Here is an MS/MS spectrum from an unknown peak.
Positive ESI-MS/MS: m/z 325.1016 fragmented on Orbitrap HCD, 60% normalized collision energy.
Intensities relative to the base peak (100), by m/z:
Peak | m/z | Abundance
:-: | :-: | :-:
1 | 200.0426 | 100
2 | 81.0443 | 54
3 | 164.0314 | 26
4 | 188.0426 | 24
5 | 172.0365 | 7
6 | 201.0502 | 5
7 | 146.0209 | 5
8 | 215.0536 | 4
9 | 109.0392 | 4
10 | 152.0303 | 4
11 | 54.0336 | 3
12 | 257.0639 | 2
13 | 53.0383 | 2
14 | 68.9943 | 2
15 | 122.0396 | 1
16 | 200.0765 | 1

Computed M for [M+H]+: 325.1016 - 1.0073 = 324.0943
Neutral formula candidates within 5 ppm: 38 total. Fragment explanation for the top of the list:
C13H11F3N6O -1.0 ppm, 99%
C12H15F3N2O5 +3.1 ppm, 98%
C10H12N8O5 +3.9 ppm, 99%
C10H12F4N6O2 -4.5 ppm, 99%
C13H11F3N6O and C10H12N8O5 tie on the fragments. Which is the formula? C13H11F3N6O (-1.0 ppm, RDBE 10).
Proposed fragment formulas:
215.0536 C8H6F3N4+, loss of C5H6N2O
200.0426 C8H5F3N3+, loss of C5H7N3O
188.0426 C7H5F3N3+, loss of C6H7N3O
109.0392 C5H5N2O+, loss of C8H7F3N4
81.0443 C4H5N2+, loss of C9H7F3N4O
Proposed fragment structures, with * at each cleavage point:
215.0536 *NCc1nnc2cc(C(F)(F)F)ccn12
200.0426 *Cc1nnc2cc(C(F)(F)F)ccn12
188.0426 *c1nnc2cc(C(F)(F)F)ccn12
109.0392 *C(=O)Cn1ccnc1
Structure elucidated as O=C(Cn1ccnc1)NCc1nnc2cc(C(F)(F)F)ccn12; its formula is C13H11F3N6O.
Be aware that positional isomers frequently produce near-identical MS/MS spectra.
